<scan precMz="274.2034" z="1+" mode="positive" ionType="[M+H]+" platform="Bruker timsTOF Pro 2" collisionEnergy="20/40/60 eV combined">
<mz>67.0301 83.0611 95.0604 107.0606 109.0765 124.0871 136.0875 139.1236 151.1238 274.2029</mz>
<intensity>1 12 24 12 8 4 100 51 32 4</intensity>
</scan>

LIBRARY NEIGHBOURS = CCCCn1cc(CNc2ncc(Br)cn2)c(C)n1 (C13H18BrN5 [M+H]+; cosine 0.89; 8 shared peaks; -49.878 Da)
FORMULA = C15H23N5
SMILES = CCCCn1cc(CNc2nc(C)cc(C)n2)c(C)n1
